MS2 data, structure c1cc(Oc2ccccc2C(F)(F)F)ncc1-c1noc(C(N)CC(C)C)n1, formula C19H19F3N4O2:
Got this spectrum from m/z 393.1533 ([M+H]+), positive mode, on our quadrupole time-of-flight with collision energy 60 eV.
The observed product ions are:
95.030|24 103.029|10 123.028|12 127.036|6[C7H5F2+] 170.041|6 177.045|7 191.054|5 197.051|32 212.062|4 217.057|4 225.047|40 240.057|6 245.053|100 260.064|4 261.047|36 288.058|12[C14H8F2N3O2+]
Collision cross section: 197.3
